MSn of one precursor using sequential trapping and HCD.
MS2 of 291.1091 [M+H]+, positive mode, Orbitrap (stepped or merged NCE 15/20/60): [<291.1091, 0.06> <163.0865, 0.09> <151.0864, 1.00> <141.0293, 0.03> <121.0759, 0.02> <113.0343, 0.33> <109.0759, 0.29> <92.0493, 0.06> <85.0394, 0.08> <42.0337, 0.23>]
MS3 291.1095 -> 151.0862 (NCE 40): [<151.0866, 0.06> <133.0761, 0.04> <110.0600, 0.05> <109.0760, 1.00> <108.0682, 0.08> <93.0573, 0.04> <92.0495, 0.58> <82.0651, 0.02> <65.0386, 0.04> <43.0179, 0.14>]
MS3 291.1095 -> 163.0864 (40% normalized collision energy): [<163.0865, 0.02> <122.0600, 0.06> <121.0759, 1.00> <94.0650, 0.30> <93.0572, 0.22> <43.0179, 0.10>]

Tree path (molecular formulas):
C13H15N4O4+ -(C5H4N2O3)-> C8H11N2O+
C13H15N4O4+ -(C4H4N2O3)-> C9H11N2O+
What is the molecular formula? C13H14N4O4. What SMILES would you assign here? CC(=O)Nc1ccc(NC(=O)CN2CC(=O)NC2=O)cc1.
